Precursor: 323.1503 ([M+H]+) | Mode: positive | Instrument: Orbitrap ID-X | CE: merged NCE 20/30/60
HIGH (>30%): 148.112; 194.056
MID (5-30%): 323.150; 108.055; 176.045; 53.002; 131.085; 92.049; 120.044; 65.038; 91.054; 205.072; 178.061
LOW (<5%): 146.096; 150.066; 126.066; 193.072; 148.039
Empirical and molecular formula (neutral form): C18H18N4O2. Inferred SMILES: Cc1cc2[nH]c(=O)c(C(=O)N3CCC(c4ccccc4)C3)cn2n1. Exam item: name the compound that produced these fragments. 2-methyl-6-(3-phenylpyrrolidine-1-carbonyl)-4H,5H-pyrazolo[1,5-a]pyrimidin-5-one.
